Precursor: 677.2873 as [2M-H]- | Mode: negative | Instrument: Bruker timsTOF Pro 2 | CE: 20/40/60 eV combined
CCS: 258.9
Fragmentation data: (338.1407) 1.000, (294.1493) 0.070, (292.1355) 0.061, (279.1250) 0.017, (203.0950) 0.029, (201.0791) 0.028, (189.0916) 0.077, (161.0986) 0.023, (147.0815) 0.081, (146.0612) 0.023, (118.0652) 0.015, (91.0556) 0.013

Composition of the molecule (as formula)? C20H21NO4. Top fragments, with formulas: 338.1407 C20H20NO4-; 294.1493 C19H20NO2-; 292.1355 C19H18NO2-; 189.0916 C12H13O2-; 147.0815 C10H11O-. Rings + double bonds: 11. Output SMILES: O=C(O)CN(Cc1ccccc1)C(=O)c1cccc(C2CCOC2)c1.
